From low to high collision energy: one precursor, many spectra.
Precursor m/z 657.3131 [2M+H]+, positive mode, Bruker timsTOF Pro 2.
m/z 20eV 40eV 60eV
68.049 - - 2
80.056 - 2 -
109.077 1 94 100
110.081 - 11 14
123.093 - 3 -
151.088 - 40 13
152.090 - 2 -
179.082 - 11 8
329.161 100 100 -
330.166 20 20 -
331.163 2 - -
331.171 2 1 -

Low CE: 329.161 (C17H21N4O3+) most intense. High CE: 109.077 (C6H9N2+) most intense.
Note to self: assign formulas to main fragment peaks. 329.161 C17H21N4O3+; 179.082 C9H11N2O2+; 109.077 C6H9N2+
Anyone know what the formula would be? C17H20N4O3
Top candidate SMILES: COc1ccc(-c2noc(CCc3c(C)n[nH]c3C)n2)cc1OC
